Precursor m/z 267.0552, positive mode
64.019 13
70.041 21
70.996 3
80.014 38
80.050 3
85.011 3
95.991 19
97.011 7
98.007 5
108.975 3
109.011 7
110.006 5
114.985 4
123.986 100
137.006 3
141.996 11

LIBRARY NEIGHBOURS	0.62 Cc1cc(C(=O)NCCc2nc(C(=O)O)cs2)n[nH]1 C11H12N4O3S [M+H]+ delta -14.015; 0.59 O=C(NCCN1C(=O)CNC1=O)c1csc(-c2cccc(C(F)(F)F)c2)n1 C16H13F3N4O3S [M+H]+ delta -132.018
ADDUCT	[M+H]+
FORMULA	C10H10N4O3S
FRAGMENTS	141.996 C5H4NO2S+, 137.006 C7H5OS+, 123.986 C5H2NOS+, 110.006 C5H4NS+, 98.007 C4H4NS+, 95.991 C4H2NS+, 85.011 C4H5S+, 70.041 C2H4N3+
GROUPS	carboxylic acid, amide, thiophene
SMILES	O=C(CCn1cncn1)Nc1cc(C(=O)O)cs1
NAME	5-[3-(1H-1,2,4-triazol-1-yl)propanamido]thiophene-3-carboxylic acid
INSTRUMENT	Bruker timsTOF Pro 2
COLLISION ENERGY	60 eV
CCS	166.8
